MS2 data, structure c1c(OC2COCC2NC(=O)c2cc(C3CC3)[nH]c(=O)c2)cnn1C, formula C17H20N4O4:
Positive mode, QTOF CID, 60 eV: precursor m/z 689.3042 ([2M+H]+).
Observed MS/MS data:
Dominant, >30%: 162.056 [C9H8NO2+] 345.156 [C17H21N4O4+]
Intermediate, 5-30%: 134.061 [C8H8NO+] 137.071 [C7H9N2O+] 149.071 [C8H9N2O+] 167.082 [C8H11N2O2+] 179.082 [C9H11N2O2+] 231.112 [C13H15N2O2+] 327.147 [C17H19N4O3+]
Minor, <5%: 112.075 139.089 [C7H11N2O+] 177.078
